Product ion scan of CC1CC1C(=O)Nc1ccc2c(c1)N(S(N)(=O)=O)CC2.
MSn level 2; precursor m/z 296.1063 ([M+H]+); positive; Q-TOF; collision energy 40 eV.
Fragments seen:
LARGE: 106.066,133.077. MEDIUM: 79.055,83.050,116.051. SMALL: 117.056,131.060,188.107,215.119.
